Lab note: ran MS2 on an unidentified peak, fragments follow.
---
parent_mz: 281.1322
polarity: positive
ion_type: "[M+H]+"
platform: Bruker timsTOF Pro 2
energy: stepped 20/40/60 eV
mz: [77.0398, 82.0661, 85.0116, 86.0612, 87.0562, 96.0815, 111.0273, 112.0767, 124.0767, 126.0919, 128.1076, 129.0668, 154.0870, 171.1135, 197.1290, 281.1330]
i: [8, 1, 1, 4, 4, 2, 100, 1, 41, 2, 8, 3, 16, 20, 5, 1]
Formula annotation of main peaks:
171.1135 C8H15N2O2+; 124.0767 C7H10NO+; 111.0273 C6H7S+
m/z 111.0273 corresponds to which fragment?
C6H7S+
Based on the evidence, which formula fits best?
C14H20N2O2S
Sum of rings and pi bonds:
6
Output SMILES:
CC(NC(=O)N1CCOCC1C1CC1)c1cccs1
